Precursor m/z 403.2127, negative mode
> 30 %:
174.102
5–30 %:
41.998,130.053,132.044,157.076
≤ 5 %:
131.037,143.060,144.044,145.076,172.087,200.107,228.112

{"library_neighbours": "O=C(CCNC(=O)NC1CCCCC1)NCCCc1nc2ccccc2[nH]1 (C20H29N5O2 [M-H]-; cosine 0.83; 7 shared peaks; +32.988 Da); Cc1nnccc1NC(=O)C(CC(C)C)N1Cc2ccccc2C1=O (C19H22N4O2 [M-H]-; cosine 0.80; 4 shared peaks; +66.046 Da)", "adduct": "[M-H]-", "neutral_mass": "404.2212", "candidate_formulas": "C14H26F2N10O2 (-2.1 ppm), C24H28N4O2 (-3.1 ppm), C12H25F5N10 (+3.9 ppm), C13H34Cl2N8O2 (+4.4 ppm); 41 CHNOPSFCl formulas within 5 ppm", "formula": "C24H28N4O2", "precursor_ion": "C24H27N4O2-", "fragments": "174.102 C10H12N3-, 157.076 C10H9N2-, 132.044 C8H6NO-, 130.053 C8H6N2-, 41.998 CNO-", "smiles": "CC(C)CC(C(=O)NCCCc1nc2ccccc2[nH]1)N1Cc2ccccc2C1=O", "instrument": "Orbitrap ID-X", "collision_energy": "60% (normalized)"}
